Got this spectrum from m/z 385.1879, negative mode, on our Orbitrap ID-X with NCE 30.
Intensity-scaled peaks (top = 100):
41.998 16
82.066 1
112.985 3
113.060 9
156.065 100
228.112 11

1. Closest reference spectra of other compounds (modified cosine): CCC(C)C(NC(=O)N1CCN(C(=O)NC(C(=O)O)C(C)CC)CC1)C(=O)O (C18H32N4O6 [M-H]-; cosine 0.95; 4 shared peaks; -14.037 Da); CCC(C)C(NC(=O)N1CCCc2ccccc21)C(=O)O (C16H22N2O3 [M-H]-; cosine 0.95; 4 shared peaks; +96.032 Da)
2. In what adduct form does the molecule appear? [M-H]-
3. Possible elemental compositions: C18H28F2N4OS (0.0 ppm), C20H26N4O4 (-0.6 ppm), C15H27ClN8O2 (+1.6 ppm), C17H33ClF2N2OS (-4.8 ppm), C18H31N2O5P (-4.9 ppm); 39 CHNOPSFCl formulas within 5 ppm
4. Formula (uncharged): C20H26N4O4
5. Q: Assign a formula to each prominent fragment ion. 41.998 CNO-
6. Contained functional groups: carboxylic acid; amide; urea; benzene ring; indole; piperazine
7. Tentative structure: CCC(C)C(NC(=O)N1CCN(C(=O)c2cc3ccccc3[nH]2)CC1)C(=O)O
